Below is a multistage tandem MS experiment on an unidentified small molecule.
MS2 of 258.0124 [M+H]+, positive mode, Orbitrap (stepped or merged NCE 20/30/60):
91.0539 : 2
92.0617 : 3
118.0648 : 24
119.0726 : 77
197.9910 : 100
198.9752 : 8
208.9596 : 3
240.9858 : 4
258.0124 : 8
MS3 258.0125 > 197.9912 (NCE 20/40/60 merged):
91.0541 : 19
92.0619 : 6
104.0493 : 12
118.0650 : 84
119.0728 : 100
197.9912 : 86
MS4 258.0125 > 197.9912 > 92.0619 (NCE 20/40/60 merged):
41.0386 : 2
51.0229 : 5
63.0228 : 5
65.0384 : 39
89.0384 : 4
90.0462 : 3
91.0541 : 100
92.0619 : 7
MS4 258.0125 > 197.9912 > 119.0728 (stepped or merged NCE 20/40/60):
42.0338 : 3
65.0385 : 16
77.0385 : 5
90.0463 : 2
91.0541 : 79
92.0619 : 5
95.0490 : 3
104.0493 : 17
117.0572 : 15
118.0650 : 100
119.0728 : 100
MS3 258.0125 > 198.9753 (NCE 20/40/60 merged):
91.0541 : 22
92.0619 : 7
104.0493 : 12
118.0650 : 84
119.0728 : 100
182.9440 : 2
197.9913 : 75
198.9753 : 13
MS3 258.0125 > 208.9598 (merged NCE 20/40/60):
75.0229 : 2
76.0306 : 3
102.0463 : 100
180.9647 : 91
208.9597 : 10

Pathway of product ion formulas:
C10H13BrNO2+ -(C2H4O2)-> C8H9BrN+ -(CHBrN)-> C7H8+
C10H13BrNO2+ -(C2H4O2)-> C8H9BrN+ -(Br)-> C8H9N+
C10H13BrNO2+ -(C2H5NO)-> C8H8BrO+
C10H13BrNO2+ -(CH7NO)-> C9H6BrO+
Question: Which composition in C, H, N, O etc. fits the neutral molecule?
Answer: C10H12BrNO2
Question: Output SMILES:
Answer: COC(=O)C(N)Cc1ccc(Br)cc1
